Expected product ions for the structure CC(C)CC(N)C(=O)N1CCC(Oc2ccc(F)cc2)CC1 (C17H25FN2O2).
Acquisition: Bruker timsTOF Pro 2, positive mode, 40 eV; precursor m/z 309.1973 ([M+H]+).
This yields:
strong (>30%): 84.081 86.097 196.114
weak (<5%): 67.054 82.065
